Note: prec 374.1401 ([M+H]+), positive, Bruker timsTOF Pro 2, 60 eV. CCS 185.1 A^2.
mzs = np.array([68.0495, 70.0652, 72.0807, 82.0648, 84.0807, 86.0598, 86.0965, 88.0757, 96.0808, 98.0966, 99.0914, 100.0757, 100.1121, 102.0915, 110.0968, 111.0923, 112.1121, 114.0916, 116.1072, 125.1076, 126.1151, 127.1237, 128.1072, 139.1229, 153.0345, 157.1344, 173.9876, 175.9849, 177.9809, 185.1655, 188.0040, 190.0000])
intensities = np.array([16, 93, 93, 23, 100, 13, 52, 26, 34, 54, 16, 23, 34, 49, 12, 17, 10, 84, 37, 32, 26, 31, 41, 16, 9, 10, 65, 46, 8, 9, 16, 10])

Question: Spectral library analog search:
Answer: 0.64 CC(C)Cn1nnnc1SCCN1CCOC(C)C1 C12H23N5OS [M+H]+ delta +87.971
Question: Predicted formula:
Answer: C17H25Cl2N3O2
Question: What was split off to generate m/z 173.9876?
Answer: C10H20N2O2
Question: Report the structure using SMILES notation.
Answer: CC(CO)N1CCCN(C(C)C(=O)Nc2cccc(Cl)c2Cl)CC1
